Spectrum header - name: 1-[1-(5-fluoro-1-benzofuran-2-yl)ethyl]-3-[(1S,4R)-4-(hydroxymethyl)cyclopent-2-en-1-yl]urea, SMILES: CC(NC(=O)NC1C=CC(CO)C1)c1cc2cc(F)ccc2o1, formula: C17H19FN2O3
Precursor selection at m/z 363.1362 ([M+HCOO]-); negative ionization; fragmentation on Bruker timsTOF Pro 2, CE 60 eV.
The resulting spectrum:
- over 30%: 137.040
- 5 to 30%: 96.032	97.040	135.024	178.067
- up to 5%: 119.032
